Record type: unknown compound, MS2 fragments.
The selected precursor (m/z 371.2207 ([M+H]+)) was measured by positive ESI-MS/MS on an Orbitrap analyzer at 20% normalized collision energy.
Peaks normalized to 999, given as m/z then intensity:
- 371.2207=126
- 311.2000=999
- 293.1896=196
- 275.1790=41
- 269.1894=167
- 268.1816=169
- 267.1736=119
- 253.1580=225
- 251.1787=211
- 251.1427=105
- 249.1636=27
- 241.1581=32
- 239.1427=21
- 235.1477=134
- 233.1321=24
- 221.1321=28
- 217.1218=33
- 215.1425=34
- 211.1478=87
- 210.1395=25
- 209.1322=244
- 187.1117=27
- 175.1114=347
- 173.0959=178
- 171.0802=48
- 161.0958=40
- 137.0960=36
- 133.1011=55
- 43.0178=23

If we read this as [M+H]+, the neutral should be 371.2207 - 1.0073 = 370.2134 Da.
How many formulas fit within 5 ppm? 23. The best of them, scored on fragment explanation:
C17H31N4O3P +0.1 ppm, 87%
C16H27FN6O3 +1.5 ppm, 90%
C13H28F2N6O4 -1.6 ppm, 77%
C23H30O4 -2.7 ppm, 98%
C14H32FN4O4P -3.0 ppm, 80%
C23H30O4 explains the most fragment signal, so it is taken as the formula (-2.7 ppm, 9 rings plus double bonds).
Going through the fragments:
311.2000 C21H27O2+, loss of acetic acid (C2H4O2)
293.1896 C21H25O+, loss of C2H6O3
269.1894 C19H25O+, loss of C4H6O3
268.1816 C19H24O+, loss of C4H7O3
253.1580 C18H21O+, loss of C5H10O3
251.1787 C19H23+, loss of C4H8O4
209.1322 C16H17+, loss of C7H14O4
175.1114 C12H15O+, loss of C11H16O3
173.0959 C12H13O+, loss of C11H18O3
Give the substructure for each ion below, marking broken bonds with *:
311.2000 *C1(C(C)=O)CCC2C3C=C(C)C4=CC(=O)CCC4C3CCC21C
269.1894 *C1(*)CCC2C3C=C(C)C4=CC(=O)CCC4C3CCC21C
268.1816 *C1(*)CCC2C3C=C(C)C4=CC(=O)CCC4C3CCC21C
253.1580 *CCC1C2C=C(C)C3=CC(=O)CCC3C2CCC1(*)C
Here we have Nomegestrol acetate, C23H30O4, whose SMILES is CC(=O)OC1(C(C)=O)CCC2C3C=C(C)C4=CC(=O)CCC4C3CCC21C.
Q: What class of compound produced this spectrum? Lipids and lipid-like molecules > Steroids and steroid derivatives > Pregnane steroids
